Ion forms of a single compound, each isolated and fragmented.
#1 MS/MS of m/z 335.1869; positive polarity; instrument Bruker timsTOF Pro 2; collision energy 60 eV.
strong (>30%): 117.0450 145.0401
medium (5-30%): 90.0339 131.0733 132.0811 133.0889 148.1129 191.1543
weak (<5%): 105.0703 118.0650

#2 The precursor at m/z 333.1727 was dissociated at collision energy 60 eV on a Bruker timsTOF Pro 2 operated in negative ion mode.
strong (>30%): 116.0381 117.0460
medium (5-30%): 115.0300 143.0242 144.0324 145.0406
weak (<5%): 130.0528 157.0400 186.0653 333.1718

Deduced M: 334.1796 from 335.1869 as [M+H]+; 334.1800 from 333.1727 as [M-H]-.
- Empirical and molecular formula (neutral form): C20H22N4O
- Which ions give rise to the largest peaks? from the [M-H]- precursor, 145.0406 C8H5N2O-, 144.0324 C8H4N2O-, 117.0460 C7H5N2-, 116.0381 C7H4N2-, 115.0300 C7H3N2-
- Output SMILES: O=C(c1c[nH]c2ncccc12)N1CCN(c2cccc(C)c2C)CC1
